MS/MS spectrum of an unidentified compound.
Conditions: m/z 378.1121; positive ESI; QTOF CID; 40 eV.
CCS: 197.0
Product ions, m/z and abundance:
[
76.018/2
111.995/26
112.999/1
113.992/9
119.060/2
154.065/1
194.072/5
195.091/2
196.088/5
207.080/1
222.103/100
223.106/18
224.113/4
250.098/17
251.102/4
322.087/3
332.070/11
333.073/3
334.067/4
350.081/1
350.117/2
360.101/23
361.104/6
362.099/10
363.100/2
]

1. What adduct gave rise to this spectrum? [M+H]+
2. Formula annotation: C20H16ClN5O
3. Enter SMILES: CCn1ncc2c(C(=O)Nc3ccc(Cl)cn3)cc(-c3ccccc3)nc21
